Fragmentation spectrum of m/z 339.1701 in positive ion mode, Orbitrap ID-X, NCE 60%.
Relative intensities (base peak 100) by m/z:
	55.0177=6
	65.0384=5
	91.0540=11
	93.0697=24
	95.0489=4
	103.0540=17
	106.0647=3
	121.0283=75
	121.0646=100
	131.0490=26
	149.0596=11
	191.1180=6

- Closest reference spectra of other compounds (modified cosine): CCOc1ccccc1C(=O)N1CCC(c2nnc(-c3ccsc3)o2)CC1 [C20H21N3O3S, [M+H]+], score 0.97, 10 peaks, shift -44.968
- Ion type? [M+H]+
- Formula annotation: C20H22N2O3
- The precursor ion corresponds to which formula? C20H23N2O3+
- Deduced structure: CCOc1ccccc1C(=O)Nc1ccc(C)c(N2CCCC2=O)c1
- Proposed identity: 2-ethoxy-N-[4-methyl-3-(2-oxopyrrolidin-1-yl)phenyl]benzamide
